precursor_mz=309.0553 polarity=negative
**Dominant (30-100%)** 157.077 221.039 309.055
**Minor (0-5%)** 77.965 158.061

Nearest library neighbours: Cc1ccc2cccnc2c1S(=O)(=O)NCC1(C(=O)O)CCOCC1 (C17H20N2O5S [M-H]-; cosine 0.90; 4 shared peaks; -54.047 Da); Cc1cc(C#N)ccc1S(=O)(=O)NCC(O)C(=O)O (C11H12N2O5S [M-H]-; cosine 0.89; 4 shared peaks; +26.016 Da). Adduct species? [M-H]-. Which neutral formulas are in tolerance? C13H14N2O5S (+0.8 ppm), C9H7F5N6O (+7.8 ppm), C13H11FN2O6 (+7.9 ppm); 78 CHNOPSFCl formulas within 10 ppm. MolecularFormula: C13H14N2O5S. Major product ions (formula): 221.039 C10H9N2O2S-. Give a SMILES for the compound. OC(CNS(=O)(=O)c1ccc(C)c2ncccc12)C(=O)O. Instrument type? Bruker timsTOF Pro 2. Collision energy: stepped 20/40/60 eV. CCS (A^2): 177.7.
